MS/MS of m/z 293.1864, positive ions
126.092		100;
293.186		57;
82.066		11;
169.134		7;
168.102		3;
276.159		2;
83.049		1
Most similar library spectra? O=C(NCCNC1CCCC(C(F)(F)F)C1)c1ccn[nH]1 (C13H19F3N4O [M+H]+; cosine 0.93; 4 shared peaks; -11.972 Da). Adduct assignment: [M+H]+. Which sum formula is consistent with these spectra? C16H24N2O3. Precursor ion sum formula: C16H25N2O3+. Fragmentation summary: 169.134 C9H17N2O+, 168.102 C9H14NO2+, 126.092 C7H12NO+, 82.066 C5H8N+. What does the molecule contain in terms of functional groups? amide, methoxy, secondary amine, benzene ring, piperidine. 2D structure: COc1cccc(OCCNC(=O)CC2CCNCC2)c1. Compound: N-[2-(3-methoxyphenoxy)ethyl]-2-(piperidin-4-yl)acetamide. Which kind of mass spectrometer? Bruker timsTOF Pro 2. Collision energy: 20 eV. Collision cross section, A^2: 167.1.
